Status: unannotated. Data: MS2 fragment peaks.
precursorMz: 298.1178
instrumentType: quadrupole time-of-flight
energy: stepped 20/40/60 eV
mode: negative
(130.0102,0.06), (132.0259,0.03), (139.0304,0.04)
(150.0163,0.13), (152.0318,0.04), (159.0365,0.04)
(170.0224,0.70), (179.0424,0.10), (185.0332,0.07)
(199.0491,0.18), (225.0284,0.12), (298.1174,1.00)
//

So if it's [M-H]-, the molecule itself is 298.1178 + 1.0073 = 299.1251 Da.
Formula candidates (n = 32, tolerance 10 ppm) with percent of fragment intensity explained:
C10H22ClN3O5 +0.9 ppm, 71%
C9H22N3O6P +1.5 ppm, 71%
C14H16F3N3O +1.8 ppm, 97%
C7H13F4N9 +6.9 ppm, 70%
Peak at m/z 179.0424: consistent with C9H5F2N2- from C14H16F3N3O, impossible for C10H22ClN3O5.
Going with C14H16F3N3O here - most fragments fit it, +1.8 ppm off, RDBE 7.
Here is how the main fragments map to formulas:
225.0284 C10H4F3N2O-, loss of C4H11N
199.0491 C9H6F3N2-, loss of C5H9NO
185.0332 C8H4F3N2-, loss of C6H11NO
179.0424 C9H5F2N2-, loss of C5H10FNO
170.0224 C8H3F3N-, loss of C6H12N2O
150.0163 C8H2F2N-, loss of C6H13FN2O
130.0102 C8HFN-, loss of C6H14F2N2O
Bond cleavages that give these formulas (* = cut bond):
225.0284 *C(=O)CNc1ccc(C#N)c(C(F)(F)F)c1
199.0491 *CNc1ccc(C#N)c(C(F)(F)F)c1
185.0332 *Nc1ccc(C#N)c(C(F)(F)F)c1
170.0224 *c1ccc(C#N)c(C(F)(F)F)c1
The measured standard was N-tert-butyl-2-{[4-cyano-3-(trifluoromethyl)phenyl]amino}acetamide (C14H16F3N3O), SMILES CC(C)(C)NC(=O)CNc1ccc(C#N)c(C(F)(F)F)c1.
